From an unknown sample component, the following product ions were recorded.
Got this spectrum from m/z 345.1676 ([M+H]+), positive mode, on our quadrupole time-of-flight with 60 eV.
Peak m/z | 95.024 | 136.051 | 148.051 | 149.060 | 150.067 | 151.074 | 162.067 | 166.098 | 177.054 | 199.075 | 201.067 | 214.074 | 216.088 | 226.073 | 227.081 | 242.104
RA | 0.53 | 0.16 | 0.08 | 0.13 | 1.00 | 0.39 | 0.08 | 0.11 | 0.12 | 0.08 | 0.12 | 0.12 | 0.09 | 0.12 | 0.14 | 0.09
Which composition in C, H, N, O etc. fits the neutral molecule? C16H20N6O3
Groups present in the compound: amide, methoxy, pyridine, piperazine, pyrazole
Structure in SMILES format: COc1ccc(NC(=O)c2cc[nH]n2)c(N2CCN(C(C)=O)CC2)n1
